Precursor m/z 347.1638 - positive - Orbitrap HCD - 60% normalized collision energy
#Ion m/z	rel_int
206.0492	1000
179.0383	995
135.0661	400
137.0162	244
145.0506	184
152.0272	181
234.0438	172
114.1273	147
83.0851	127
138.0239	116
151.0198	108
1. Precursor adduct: [M+H]+
2. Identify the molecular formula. C16H22N6OS
3. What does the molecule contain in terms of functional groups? phenol; tertiary amine; pyrazole; thiazole
4. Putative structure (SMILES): CN(C1CCCCC1)C(c1cnn(C)c1)c1sc2ncnn2c1O
